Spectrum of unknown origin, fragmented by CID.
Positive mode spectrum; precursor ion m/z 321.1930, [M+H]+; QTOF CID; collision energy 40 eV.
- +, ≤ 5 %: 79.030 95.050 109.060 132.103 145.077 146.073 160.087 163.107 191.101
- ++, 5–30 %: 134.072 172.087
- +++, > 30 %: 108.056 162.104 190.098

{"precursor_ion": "C16H25N4O3+", "fragments": "190.098 C10H12N3O+; 172.087 C10H10N3+; 162.104 C9H12N3+; 160.087 C9H10N3+; 146.073 C8H8N3+; 134.072 C7H8N3+; 108.056 C5H6N3+; 95.050 C6H7O+", "formula": "C16H24N4O3", "rdbe": "7", "groups": "carboxylic acid; amide; aniline nitrogen; piperidine", "smiles": "CC(C)N(CCC(=O)O)C(=O)C1CCN(c2cnccn2)CC1"}
